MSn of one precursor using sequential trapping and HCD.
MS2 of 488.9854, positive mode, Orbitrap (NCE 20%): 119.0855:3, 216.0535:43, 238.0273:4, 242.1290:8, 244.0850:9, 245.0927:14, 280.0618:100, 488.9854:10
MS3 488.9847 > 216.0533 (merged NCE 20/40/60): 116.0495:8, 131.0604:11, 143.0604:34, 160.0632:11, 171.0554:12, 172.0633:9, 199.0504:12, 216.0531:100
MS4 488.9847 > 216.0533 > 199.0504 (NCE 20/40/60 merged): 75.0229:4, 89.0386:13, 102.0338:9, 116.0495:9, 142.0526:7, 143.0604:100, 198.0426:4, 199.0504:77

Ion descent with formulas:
C19H16Cl3N2O5S+ -(C8H8Cl3O2S)-> C11H8N2O3+ -(HO)-> C11H7N2O2+
In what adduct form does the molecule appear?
[M+H]+
Predicted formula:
C19H15Cl3N2O5S
Elucidated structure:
o1c(C(=O)O)cc2c(Cl)c(N3CCN(S(=O)(=O)c4c(Cl)cccc4Cl)CC3)ccc12
Q: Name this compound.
Vonafexor
